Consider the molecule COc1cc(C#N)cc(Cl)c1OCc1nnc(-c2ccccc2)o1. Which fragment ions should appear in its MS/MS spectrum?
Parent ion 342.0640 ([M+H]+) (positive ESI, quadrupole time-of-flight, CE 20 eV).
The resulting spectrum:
Intense (above 30% of base peak) at m/z 160.0635.
Moderate (5-30%) at m/z 342.0639 [C17H13ClN3O3+], 159.0557 [C9H7N2O+], 105.0334 [C7H5O+], 103.0544.
